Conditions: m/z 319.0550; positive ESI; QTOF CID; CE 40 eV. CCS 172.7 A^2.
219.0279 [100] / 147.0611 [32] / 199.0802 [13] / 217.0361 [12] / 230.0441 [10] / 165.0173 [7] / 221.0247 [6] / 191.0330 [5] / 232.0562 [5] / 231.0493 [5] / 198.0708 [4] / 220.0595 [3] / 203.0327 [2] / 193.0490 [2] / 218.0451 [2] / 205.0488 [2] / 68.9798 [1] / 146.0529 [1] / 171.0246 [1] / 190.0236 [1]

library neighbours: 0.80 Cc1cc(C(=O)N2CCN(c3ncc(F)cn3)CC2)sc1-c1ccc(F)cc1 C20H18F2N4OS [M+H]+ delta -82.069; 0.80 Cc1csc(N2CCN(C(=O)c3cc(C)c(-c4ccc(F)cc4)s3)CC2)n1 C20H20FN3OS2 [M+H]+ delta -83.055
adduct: [M+H-NH3]+
candidate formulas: C15H14FN3O3S (+0.8 ppm), C12H15F2N3O4S (-2.6 ppm), C15H17N3O2S2 (-5.8 ppm), C20H14ClNO2 (+8.9 ppm); 87 CHNOPSFCl formulas within 10 ppm
formula: C15H14FN3O3S
smiles: Cc1cc(C(=O)NC(C(N)=O)C(N)=O)sc1-c1ccc(F)cc1
